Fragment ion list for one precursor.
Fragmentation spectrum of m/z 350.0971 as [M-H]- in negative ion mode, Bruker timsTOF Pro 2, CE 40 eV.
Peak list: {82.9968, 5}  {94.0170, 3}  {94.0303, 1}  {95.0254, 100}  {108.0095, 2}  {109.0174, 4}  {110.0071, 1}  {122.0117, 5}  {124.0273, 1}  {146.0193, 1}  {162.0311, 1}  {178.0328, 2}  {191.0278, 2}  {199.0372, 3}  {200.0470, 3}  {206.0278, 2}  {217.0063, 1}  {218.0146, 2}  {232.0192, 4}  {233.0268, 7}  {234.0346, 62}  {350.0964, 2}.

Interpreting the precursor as [M-H]- gives M = 350.0971 + 1.0073, i.e. 351.1044 Da.
formula_candidates=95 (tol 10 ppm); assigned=C19H17N3O2S; error=+0.7 ppm; rdbe=13
Explained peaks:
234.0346 C10H8N3O2S-, loss of C9H8
233.0268 C10H7N3O2S-, loss of C9H9
232.0192 C10H6N3O2S-, loss of C9H10
122.0117 C5H2N2O2-, loss of C14H14NS
95.0254 C4H3N2O-, loss of C15H13NOS
82.9968 C4H3S-, loss of C15H13N3O2
Everything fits O=C(c1ccc(=O)[nH]n1)N(Cc1cccs1)C1Cc2ccccc2C1, a C19H17N3O2S molecule.
